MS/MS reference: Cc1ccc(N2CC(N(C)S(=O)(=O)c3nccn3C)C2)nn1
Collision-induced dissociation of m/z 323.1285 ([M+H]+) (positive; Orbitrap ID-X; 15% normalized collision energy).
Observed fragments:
msms <- data.frame(mz = c(136.087, 148.087, 150.102, 162.102, 216.124, 230.140, 259.167, 323.128),
  intensity = c(4, 31, 7, 3, 3, 5, 100, 28),
  annotation = c("C7H10N3+", "C8H10N3+", "C8H12N3+", "C9H12N3+", NA, NA, NA, "C13H19N6O2S+"))
